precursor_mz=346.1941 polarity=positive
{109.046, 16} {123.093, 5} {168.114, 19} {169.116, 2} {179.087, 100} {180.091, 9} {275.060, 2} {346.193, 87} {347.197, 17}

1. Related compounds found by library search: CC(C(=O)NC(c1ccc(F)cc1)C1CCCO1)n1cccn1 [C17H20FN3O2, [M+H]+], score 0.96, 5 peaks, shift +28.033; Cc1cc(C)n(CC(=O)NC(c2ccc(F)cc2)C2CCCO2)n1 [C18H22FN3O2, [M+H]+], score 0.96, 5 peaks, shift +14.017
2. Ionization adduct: [M+H]+
3. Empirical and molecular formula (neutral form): C19H24FN3O2
4. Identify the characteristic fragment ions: 109.046 = fluorobenzyl
5. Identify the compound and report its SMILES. Cc1cc(C)n(C(C)C(=O)NC(c2ccc(F)cc2)C2CCCO2)n1
6. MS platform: Bruker timsTOF Pro 2
7. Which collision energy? 20 eV
